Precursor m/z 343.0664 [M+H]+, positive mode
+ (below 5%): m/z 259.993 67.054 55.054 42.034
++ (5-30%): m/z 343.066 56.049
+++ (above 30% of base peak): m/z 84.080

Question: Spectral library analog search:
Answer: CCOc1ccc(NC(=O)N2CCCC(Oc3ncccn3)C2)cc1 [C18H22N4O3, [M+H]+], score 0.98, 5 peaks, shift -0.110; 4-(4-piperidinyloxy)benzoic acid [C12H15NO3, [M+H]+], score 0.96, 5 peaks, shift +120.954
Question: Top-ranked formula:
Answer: C14H19IN2
Question: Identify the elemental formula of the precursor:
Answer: C14H20IN2+
Question: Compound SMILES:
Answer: Ic1cccc2c1CCN(C1CCCNC1)C2
Question: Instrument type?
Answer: Orbitrap ID-X
Question: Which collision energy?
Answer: stepped or merged NCE 20/30/60
